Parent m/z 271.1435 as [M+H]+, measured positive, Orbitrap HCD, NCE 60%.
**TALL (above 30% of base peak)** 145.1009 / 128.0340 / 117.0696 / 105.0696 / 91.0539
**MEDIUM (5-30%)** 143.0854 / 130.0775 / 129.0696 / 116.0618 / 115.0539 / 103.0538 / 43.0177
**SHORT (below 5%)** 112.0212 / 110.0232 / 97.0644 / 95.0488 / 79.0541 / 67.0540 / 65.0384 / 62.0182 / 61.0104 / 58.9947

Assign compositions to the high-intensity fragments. 145.1009 C11H13+, 143.0854 C11H11+, 130.0775 C10H10+, 117.0696 C9H9+, 116.0618 C9H8+, 115.0539 C9H7+, 105.0696 C8H9+, 91.0539 C7H7+. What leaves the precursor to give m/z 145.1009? C5H6N2O2. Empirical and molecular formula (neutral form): C16H18N2O2. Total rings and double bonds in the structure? 9. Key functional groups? amide, benzene ring. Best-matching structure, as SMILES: Cc1cc(C(=O)NC2(C)CCCc3ccccc32)no1.
